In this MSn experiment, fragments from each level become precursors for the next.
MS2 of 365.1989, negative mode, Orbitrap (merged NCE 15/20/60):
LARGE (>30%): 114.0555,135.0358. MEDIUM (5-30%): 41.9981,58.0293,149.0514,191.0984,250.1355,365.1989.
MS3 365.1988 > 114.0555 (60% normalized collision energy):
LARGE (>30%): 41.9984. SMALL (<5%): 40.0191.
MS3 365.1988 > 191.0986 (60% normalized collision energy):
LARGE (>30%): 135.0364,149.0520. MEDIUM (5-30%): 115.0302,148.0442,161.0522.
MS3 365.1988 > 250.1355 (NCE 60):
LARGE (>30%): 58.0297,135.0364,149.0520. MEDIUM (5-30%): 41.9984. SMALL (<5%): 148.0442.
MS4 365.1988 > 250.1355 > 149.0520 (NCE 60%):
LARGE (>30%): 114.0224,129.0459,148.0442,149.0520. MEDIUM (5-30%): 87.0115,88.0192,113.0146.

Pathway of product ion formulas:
C18H26FN4O3- -(C13H18FN3O)-> C5H8NO2-
C18H26FN4O3- -(C7H14N2O3)-> C11H12FN2-
- Adduct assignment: [M-H]-
- Formula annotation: C18H27FN4O3
- Report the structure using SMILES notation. CC(=O)N1CCCN(c2ccc(F)cc2NC(=O)NC(C)(C)CO)CC1
